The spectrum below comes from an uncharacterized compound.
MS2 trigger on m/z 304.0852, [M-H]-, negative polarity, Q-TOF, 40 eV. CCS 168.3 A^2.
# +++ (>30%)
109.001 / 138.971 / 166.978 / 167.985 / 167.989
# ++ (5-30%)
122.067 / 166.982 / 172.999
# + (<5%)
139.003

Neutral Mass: 305.0922
Precursor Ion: C11H13F3N5S-
Fragments: 167.985 C3HF3N3S-
Formula: C11H14F3N5S
Rdbe: 6
Groups: aniline nitrogen, pyrazole, trifluoromethyl
Smiles: CCn1nc(C)c(CNc2nnc(C(F)(F)F)s2)c1C
